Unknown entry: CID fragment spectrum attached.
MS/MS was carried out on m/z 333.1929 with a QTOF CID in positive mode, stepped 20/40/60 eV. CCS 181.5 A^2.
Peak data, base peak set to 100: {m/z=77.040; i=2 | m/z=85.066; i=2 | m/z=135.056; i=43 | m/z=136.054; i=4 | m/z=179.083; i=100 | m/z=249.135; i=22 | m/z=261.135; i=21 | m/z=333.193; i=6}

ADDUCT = [M+H]+
FORMULA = C17H24N4O3
GROUPS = amide, nitrile, pyrazole
SMILES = CC1Cc2c(C(=O)N(CCC#N)C3CCOCC3)n[nH]c2C(C)O1
